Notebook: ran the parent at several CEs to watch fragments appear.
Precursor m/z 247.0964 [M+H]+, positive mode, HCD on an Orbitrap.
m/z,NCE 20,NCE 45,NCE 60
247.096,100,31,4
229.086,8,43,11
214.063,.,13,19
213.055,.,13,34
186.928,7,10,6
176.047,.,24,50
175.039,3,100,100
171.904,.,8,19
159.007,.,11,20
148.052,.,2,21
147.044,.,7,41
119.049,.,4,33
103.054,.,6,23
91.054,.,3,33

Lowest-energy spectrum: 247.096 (C14H15O4+) on top. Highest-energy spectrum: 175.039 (C10H7O3+) on top.
formula	C14H14O4
name	Nodakenetin
smiles	CC(C)(O)C1Cc2cc3ccc(=O)oc3cc2O1
